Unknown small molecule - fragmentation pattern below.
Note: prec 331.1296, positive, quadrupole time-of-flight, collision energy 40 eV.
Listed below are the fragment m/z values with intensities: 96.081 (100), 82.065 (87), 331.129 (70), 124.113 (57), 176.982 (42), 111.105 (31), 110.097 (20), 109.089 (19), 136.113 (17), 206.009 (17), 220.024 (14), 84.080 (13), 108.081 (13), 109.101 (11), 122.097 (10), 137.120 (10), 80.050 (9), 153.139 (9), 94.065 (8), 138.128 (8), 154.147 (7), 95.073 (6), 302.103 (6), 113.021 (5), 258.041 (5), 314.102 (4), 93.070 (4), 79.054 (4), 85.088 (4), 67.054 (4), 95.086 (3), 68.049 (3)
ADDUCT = [M+H]+
FORMULA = C15H20F2N2O2S
NAME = 1-(2,5-difluorobenzenesulfonyl)-4-(pyrrolidin-3-yl)piperidine
SMILES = O=S(=O)(c1cc(F)ccc1F)N1CCC(C2CCNC2)CC1
